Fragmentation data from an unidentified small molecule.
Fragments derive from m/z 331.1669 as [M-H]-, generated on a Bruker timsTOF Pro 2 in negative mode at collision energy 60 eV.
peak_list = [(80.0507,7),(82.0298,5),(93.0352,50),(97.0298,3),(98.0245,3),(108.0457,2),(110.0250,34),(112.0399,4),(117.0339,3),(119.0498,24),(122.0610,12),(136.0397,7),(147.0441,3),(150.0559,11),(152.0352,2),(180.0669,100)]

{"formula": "C18H24N2O4", "smiles": "CN(C)C(=O)C1CC2OCCC2N1C(=O)CCc1ccccc1O"}
